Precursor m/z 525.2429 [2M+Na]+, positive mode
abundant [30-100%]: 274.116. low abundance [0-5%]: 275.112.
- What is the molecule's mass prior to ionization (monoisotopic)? 251.1270
- Formula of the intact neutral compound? C12H17N3O3
- Assign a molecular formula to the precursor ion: C24H34N6NaO6+
- Assigned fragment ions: 274.116 C12H17N3NaO3+
- Which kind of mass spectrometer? Bruker timsTOF Pro 2
- CE: 20 eV
- Collision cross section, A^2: 212.6
